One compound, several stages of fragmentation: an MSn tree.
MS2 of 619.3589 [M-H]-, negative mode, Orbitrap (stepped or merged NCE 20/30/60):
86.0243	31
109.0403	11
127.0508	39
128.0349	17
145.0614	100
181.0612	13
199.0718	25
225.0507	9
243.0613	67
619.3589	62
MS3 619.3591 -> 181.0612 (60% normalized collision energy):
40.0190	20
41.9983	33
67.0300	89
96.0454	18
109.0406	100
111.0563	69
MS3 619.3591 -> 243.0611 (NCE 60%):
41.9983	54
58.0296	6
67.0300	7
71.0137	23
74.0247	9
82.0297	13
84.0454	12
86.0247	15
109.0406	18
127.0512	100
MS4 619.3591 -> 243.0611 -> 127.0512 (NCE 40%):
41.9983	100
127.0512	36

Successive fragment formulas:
C33H51N2O9- -(C25H42O6)-> C8H9N2O3-
C33H51N2O9- -(C24H40O3)-> C9H11N2O6- -(C4H4O4)-> C5H7N2O2-
formula	C33H52N2O9
name	GSTO-IN-2
smiles	CC(CCC(=O)O)C1CCC2C3CCC4CC(OC(=O)C(CC(=O)O)NC(=O)CCC(N)C(=O)O)CCC4(C)C3CCC12C
